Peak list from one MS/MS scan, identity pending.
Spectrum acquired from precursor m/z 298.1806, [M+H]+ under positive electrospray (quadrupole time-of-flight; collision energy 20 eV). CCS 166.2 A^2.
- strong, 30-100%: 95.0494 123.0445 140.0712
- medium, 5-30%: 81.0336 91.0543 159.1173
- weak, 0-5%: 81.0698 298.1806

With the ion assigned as [M+H]+, the free molecule has mass 298.1806 - 1.0073 = 297.1733.
Mass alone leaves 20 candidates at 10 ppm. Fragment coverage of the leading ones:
C12H23N7S -0.8 ppm, 8%
C19H23NO2 +1.5 ppm, 100%
C16H24FNO3 -2.3 ppm, 100%
C12H20FN7O +6.7 ppm, 26%
C16H27NO2S -9.8 ppm, 100%
Tie-break: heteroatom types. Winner C19H23NO2 (+1.5 ppm, RDBE 9); runner-up C16H24FNO3 needs more element kinds.
Product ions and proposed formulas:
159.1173 C12H15+, loss of C7H9NO2
140.0712 C7H10NO2+, loss of C12H14
123.0445 C7H7O2+, loss of C12H17N
95.0494 C6H7O+, loss of C13H17NO
91.0543 C7H7+, loss of C12H17NO2; benzyl/tropylium
Bond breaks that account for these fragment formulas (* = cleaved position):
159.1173 *C1(Cc2ccccc2)CCCC1
140.0712 *NC(=O)CCc1ccoc1
123.0445 *C(=O)CCc1ccoc1
95.0494 *CCc1ccoc1
Formula C19H23NO2 - structure O=C(CCc1ccoc1)NC1(Cc2ccccc2)CCCC1.
